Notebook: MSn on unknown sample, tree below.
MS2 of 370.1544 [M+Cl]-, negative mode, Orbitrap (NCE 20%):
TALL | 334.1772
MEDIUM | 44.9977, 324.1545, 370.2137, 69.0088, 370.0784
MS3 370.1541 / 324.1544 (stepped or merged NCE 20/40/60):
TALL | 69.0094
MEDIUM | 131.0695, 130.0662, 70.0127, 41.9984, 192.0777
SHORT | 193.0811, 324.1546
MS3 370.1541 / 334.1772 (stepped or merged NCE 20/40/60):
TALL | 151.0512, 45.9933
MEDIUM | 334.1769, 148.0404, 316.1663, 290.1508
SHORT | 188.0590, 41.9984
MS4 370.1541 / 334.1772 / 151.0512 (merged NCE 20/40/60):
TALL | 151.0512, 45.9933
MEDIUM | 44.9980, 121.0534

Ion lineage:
C17H25ClN3O4-, minus ClH gives C17H24N3O4-, minus C10H17NO2 gives C7H7N2O2-
- Neutral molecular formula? C17H25N3O4
- Identify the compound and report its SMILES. Cc1c(NC(=O)C(C)N2CCCC(C(C)O)C2)cccc1[N+](=O)[O-]
